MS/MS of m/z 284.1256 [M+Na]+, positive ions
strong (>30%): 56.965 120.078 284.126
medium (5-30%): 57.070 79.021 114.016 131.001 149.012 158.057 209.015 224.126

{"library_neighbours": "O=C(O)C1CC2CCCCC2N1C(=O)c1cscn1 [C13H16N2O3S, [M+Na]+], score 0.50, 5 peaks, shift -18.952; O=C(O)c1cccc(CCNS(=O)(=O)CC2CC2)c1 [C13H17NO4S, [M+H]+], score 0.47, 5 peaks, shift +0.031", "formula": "C15H19NO3", "groups": "carboxylic acid; amide; benzene ring", "smiles": "Cc1ccccc1C(=O)NC1(C(=O)O)CCCCC1", "instrument": "Orbitrap ID-X", "collision_energy": "stepped or merged NCE 20/30/60"}
